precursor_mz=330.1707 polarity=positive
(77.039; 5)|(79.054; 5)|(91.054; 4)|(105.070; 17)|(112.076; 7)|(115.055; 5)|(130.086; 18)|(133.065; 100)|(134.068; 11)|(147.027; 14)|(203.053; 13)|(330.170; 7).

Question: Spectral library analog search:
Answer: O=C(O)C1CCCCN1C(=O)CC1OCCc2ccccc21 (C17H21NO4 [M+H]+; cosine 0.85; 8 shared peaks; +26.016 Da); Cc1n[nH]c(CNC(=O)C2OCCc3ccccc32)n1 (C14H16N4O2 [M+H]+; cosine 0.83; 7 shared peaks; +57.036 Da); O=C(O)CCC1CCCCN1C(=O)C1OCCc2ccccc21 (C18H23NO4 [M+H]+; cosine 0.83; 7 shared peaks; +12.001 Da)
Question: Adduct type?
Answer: [M+H]+
Question: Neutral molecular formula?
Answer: C19H23NO4
Question: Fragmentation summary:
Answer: 133.065 C9H9O+; 130.086 C6H12NO2+; 112.076 C6H10NO+; 105.070 C8H9+; 79.054 C6H7+
Question: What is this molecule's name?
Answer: 1-(3,4-dihydro-1H-2-benzopyran-1-carbonyl)-octahydro-1H-indole-2-carboxylic acid
Question: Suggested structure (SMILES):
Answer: O=C(O)C1CC2CCCCC2N1C(=O)C1OCCc2ccccc21
Question: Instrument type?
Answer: Bruker timsTOF Pro 2
Question: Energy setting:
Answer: 20/40/60 eV combined
Question: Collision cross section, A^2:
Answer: 174.8
